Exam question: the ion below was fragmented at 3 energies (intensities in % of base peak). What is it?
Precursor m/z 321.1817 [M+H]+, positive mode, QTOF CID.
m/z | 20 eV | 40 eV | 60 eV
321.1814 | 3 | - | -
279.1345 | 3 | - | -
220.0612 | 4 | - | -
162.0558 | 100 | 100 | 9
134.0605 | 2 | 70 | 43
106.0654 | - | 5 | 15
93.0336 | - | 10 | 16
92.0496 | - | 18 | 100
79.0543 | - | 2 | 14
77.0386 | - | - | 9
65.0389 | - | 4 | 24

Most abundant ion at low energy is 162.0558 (C9H8NO2+); at high energy it is 92.0496 (C6H6N+).
1. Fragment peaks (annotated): 162.0558 C9H8NO2+; 134.0605 C8H8NO+; 106.0654 C7H8N+; 93.0336 C6H5O+; 92.0496 C6H6N+; 79.0543 C6H7+; 65.0389 C5H5+
2. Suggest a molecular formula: C17H24N2O4
3. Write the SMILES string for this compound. CC(=O)Nc1cccc(C(=O)OCC(=O)N(C(C)C)C(C)C)c1
4. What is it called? [bis(propan-2-yl)carbamoyl]methyl 3-acetamidobenzoate
